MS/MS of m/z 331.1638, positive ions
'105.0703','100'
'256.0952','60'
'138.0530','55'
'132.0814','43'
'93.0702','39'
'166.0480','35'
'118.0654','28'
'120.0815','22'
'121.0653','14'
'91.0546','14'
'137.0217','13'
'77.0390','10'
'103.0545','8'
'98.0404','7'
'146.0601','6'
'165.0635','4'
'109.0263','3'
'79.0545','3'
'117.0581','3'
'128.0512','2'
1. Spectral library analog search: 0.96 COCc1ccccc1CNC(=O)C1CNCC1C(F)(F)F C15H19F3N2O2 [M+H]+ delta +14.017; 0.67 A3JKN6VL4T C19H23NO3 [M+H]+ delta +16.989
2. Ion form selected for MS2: [M+H]+
3. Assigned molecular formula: C16H21F3N2O2
4. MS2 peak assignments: 256.0952 C13H13F3NO+, 138.0530 C5H7F3N+, 105.0703 C8H9+
5. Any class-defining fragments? 91.0546 = benzyl/tropylium, 77.0390 = phenyl
6. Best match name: (3S,4S)-N-{[2-(ethoxymethyl)phenyl]methyl}-4-(trifluoromethyl)pyrrolidine-3-carboxamide
7. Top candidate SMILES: CCOCc1ccccc1CNC(=O)C1CNCC1C(F)(F)F
8. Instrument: Bruker timsTOF Pro 2
9. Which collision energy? 40 eV
10. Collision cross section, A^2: 173.0
